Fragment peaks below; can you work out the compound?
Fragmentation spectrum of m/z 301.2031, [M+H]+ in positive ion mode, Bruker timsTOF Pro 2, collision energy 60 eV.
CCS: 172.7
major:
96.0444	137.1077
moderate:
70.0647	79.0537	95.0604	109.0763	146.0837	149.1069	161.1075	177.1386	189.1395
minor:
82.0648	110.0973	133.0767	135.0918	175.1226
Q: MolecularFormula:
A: C17H24N4O
Q: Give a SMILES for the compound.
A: Cc1cnc(CN2CCCC2c2nc3c(n2C)CCCC3)o1
Q: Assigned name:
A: 1-methyl-2-{1-[(5-methyl-1,3-oxazol-2-yl)methyl]pyrrolidin-2-yl}-4,5,6,7-tetrahydro-1H-1,3-benzodiazole
